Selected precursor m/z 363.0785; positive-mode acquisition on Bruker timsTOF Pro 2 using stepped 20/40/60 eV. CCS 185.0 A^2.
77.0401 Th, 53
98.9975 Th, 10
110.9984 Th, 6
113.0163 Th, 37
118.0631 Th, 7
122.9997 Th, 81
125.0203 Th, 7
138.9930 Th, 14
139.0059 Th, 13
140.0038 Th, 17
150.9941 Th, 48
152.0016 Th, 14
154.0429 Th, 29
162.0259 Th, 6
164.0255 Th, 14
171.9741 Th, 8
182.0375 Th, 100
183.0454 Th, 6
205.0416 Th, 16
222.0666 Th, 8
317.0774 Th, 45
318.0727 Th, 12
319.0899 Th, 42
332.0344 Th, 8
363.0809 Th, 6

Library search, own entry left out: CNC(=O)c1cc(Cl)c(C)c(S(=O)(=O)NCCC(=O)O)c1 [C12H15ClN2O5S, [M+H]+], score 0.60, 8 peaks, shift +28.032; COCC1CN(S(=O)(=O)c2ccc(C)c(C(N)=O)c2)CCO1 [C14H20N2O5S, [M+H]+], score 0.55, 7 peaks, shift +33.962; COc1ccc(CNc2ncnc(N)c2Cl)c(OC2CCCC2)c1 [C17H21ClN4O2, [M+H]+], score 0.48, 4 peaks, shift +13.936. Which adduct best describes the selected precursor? [M+H]+. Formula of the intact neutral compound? C14H19ClN2O5S. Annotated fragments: 317.0774 C13H18ClN2O3S+; 182.0375 C9H9ClNO+; 150.9941 C8H4ClO+; 122.9997 C7H4Cl+; 77.0401 C6H5+. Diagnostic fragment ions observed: 77.0401 = phenyl. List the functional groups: carboxylic acid, amide, sulfonamide, benzene ring, aryl chloride. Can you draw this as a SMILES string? CCCC(NS(=O)(=O)c1cc(C(=O)NC)cc(Cl)c1C)C(=O)O. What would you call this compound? 2-[3-chloro-2-methyl-5-(methylcarbamoyl)benzenesulfonamido]pentanoic acid.
